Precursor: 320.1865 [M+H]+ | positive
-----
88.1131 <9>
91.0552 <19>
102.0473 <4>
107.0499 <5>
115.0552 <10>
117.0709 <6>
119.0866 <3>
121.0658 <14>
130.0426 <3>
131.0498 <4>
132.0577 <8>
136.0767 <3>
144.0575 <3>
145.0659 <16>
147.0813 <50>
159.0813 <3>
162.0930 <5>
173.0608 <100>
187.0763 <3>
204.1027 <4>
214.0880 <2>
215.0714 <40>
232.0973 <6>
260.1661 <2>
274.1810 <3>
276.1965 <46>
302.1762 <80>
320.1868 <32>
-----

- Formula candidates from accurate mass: C18H25NO4 (+2.7 ppm), C16H27F2NOS (+3.4 ppm), C8H23F2N7O4 (+4.0 ppm), C19H26FNS (+7.0 ppm); 19 CHNOPSFCl formulas within 10 ppm
- Based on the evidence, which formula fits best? C18H25NO4
- Main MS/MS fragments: 302.1762 C18H24NO3+; 276.1965 C17H26NO2+; 215.0714 C13H11O3+; 173.0608 C11H9O2+; 147.0813 C10H11O+
- Translate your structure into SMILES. COc1ccc(C2C(C(=O)O)CCC(=O)N2CC(C)(C)C)cc1
- MS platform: Bruker timsTOF Pro 2
- Collision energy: stepped 20/40/60 eV
- CCS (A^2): 177.4
